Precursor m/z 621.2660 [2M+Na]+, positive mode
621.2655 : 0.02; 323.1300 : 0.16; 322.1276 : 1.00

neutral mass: 299.1382
formula: C15H17N5O2
fragments: 322.1276 C15H17N5NaO2+
instrument: Bruker timsTOF Pro 2
collision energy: 20 eV
ccs: 272.3
